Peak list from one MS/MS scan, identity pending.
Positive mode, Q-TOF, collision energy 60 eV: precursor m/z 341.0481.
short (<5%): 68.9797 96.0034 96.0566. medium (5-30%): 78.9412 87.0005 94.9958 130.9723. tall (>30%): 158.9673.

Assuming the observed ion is [M+H]+, M is 341.0481 - 1.0073 = 340.0408 Da.
10 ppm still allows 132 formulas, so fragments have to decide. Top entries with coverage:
C10H14ClFN4O4S 0.0 ppm, 100%
C12H18Cl2N2O3S -2.0 ppm, 100%
C13H13ClN4O3S +3.3 ppm, 100%
Fragments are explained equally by C13H13ClN4O3S and C12H18Cl2N2O3S; identified formula C13H13ClN4O3S (+3.3 ppm, RDBE 9).
So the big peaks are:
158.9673 C6H4ClOS+, loss of C7H10N4O2
130.9723 C5H4ClS+, loss of C8H10N4O3
96.0034 C5H4S+, loss of C8H10ClN4O3
94.9958 C5H3S+, loss of C8H11ClN4O3
These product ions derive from n1nc2n(c1C)CC(C(=O)O)N(C(=O)c1scc(C)c1Cl)C2, molecular formula C13H13ClN4O3S.
